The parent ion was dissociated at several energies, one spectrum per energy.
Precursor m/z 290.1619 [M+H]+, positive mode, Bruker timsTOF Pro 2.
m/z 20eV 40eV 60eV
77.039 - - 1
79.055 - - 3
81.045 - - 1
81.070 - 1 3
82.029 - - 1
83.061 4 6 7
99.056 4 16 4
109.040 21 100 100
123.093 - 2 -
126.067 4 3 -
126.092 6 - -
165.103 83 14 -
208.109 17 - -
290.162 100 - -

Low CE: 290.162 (C14H20N5O2+) most intense. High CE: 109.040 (C5H5N2O+) most intense.
formula: C14H19N5O2
smiles: Cc1nnc(CC2CCC(NC(=O)c3ccnn3C)C2)o1
